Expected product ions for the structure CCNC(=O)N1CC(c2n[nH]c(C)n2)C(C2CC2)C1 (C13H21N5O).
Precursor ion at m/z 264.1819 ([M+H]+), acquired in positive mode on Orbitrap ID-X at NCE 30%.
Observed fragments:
MAJOR (>30%) at m/z 162.1026 [C9H12N3+],176.1184 [C10H14N3+],190.0975 [C10H12N3O+],219.1243 [C11H15N4O+].
MODERATE (5-30%) at m/z 110.0712 [C5H8N3+],163.1104 [C9H13N3+],164.1183 [C9H14N3+],193.1449 [C10H17N4+].
